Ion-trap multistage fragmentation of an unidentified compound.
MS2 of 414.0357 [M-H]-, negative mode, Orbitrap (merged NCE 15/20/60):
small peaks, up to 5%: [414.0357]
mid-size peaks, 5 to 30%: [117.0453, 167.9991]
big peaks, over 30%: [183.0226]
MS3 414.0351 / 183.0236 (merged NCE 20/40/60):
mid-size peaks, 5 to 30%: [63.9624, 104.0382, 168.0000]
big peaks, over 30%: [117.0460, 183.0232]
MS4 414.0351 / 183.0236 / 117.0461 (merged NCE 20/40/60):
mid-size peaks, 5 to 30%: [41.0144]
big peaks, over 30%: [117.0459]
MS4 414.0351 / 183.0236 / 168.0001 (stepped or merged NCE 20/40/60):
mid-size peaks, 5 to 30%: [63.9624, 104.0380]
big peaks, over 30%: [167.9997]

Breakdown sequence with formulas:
C16H17ClN3O4S2-, minus C9H10ClNO2S gives C7H7N2O2S-, minus H2O2S gives C7H5N2-
C16H17ClN3O4S2-, minus C9H10ClNO2S gives C7H7N2O2S-, minus CH3 gives C6H4N2O2S-
Which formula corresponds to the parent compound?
C16H18ClN3O4S2
Suggested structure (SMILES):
CN1c2ccccc2N(CCNS(=O)(=O)Cc2ccc(Cl)cc2)S1(=O)=O
